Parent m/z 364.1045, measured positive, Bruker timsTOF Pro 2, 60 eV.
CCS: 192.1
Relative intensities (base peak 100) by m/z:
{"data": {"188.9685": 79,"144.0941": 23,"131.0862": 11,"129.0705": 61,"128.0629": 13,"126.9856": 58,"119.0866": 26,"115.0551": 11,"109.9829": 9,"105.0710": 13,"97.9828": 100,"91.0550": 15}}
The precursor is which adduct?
[M+H]+
Which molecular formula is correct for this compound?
C18H21NO3S2
Assigned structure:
Cc1ccc(C2CCN(C(=O)c3ccc(S(C)(=O)=O)s3)C2)c(C)c1
